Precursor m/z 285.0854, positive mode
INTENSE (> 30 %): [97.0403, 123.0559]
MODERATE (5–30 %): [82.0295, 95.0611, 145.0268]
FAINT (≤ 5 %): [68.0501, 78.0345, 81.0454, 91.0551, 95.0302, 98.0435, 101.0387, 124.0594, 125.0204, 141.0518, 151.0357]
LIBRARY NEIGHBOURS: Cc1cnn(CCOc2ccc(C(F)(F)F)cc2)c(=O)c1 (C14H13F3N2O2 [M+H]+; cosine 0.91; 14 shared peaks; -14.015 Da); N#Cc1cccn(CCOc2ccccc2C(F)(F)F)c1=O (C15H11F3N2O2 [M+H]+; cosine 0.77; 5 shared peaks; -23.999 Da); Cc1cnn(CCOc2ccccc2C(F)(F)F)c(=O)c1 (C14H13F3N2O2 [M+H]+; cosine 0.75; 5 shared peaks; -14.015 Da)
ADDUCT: [M+H]+
FORMULA: C13H11F3N2O2
SMILES: O=c1cccnn1CCOc1ccc(C(F)(F)F)cc1
NAME: 2-{2-[4-(trifluoromethyl)phenoxy]ethyl}-2,3-dihydropyridazin-3-one
INSTRUMENT: Bruker timsTOF Pro 2
COLLISION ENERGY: 60 eV
CCS: 160.1
